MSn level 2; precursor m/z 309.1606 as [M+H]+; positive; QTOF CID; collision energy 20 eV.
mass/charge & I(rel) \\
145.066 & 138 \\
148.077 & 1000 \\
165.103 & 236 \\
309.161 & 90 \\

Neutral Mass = 308.1525
Formula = C19H20N2O2
Fragments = 165.103 C9H13N2O+, 148.077 C9H10NO+, 145.066 C10H9O+
Groups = amide, aniline nitrogen, benzene ring, furan
Smiles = CN(C)c1ccc(C(=O)NCCc2cc3ccccc3o2)cc1
